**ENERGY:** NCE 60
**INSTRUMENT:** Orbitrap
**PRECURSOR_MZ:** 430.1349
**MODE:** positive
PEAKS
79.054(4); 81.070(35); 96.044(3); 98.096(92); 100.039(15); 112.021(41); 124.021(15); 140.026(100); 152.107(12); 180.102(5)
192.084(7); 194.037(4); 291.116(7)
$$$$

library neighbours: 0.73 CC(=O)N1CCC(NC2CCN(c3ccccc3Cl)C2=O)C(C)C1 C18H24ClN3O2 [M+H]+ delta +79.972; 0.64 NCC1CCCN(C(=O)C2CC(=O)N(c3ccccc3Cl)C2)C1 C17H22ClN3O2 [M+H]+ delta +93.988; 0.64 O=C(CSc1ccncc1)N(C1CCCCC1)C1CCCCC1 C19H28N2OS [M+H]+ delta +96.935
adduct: [M+H]+
candidate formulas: C22H24ClN3O2S (-0.4 ppm), C23H16F5N3 (+2.8 ppm), C12H24FN7O5S2 (+2.8 ppm), C16H24F4N3O2PS (+3.1 ppm), C18H17F2N9S (-4.5 ppm); 108 CHNOPSFCl formulas within 5 ppm
formula: C22H24ClN3O2S
rdbe: 12
smiles: O=C(C1CC(=O)N(c2ccc(Cl)cc2)C1)N1CCC(CSc2ccccn2)CC1
